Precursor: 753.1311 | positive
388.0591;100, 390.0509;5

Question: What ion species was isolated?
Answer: [2M+Na]+
Question: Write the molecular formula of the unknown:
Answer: C17H17Cl2N3O2
Question: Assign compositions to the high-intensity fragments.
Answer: 388.0591 C17H17Cl2N3NaO2+
Question: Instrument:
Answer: Bruker timsTOF Pro 2
Question: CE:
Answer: 20 eV
Question: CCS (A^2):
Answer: 254.7
